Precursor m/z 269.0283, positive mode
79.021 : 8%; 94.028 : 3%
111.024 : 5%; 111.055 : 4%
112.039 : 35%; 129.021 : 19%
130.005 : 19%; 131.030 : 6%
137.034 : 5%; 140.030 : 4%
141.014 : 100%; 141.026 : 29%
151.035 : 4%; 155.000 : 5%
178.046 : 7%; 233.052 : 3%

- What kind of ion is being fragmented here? [M+H]+
- How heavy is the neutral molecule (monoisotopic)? 268.0215
- Which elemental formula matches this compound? C12H7ClF2N2O
- Structural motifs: amide; benzene ring; pyridine; aryl fluoride; aryl chloride
- Proposed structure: O=C(Nc1ccc(Cl)nc1)c1ccc(F)c(F)c1
- MS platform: Orbitrap ID-X
- Collision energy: NCE 60%
